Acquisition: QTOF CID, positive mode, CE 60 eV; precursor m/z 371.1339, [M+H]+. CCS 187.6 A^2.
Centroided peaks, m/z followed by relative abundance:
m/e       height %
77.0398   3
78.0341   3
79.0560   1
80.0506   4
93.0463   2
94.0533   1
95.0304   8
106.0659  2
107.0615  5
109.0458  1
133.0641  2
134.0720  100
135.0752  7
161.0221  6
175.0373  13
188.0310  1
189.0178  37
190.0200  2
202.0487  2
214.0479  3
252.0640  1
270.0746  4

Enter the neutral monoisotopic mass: 370.1253. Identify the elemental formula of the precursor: C16H18F3N4O3+. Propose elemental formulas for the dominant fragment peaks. 214.0479 C10H7F3NO+, 189.0178 C8H4F3O2+, 161.0221 C7H4F3O+. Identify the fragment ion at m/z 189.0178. C8H4F3O2+. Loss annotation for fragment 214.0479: C6H11N3O2. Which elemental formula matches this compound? C16H17F3N4O3. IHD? 9. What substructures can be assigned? amide; methoxy; benzene ring; trifluoromethyl. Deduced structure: COCc1nc2n(n1)CC(NC(=O)c1ccc(OC(F)(F)F)cc1)CC2. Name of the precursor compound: N-[2-(methoxymethyl)-5H,6H,7H,8H-[1,2,4]triazolo[1,5-a]pyridin-6-yl]-4-(trifluoromethoxy)benzamide.
